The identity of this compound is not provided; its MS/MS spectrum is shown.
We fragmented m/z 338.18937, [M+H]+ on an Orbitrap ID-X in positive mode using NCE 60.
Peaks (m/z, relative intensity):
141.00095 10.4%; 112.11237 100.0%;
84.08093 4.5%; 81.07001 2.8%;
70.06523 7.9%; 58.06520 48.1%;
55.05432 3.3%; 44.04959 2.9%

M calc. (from [M+H]+): 338.18937 - 1.0073 = 337.1821 Da
Formula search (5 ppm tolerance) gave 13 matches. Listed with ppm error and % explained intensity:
C17H27N3O2S -0.9 ppm, 100%
C15H21F2N7 -1.7 ppm, 94%
C17H24F5N -2.4 ppm, 94%
C25H23N -2.8 ppm, 94%
C10H27N9S2 -2.9 ppm, 94%
m/z 141.00095 unexplained by C25H23N; explained by C17H27N3O2S as C6H5O2S+.
C17H27N3O2S (-0.9 ppm, RDBE 6) gives the best fit to the product ions.
Main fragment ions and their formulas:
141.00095 C6H5O2S+, loss of C11H23N3
112.11237 C7H14N+, loss of C10H14N2O2S
84.08093 C5H10N+, loss of C12H18N2O2S; tetrahydropyridinium (piperidine type)
70.06523 C4H8N+, loss of C13H20N2O2S
58.06520 C3H8N+, loss of C14H20N2O2S
Interpreted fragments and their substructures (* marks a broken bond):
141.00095 *C(=O)c1sccc1OC
112.11237 *CC1CCCCN1C
70.06523 *CCCN(*)C
58.06520 *CCN(*)C
The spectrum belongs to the C17H27N3O2S compound COc1ccsc1C(=O)N1CCN(CC2CCCCN2C)CC1.
Remember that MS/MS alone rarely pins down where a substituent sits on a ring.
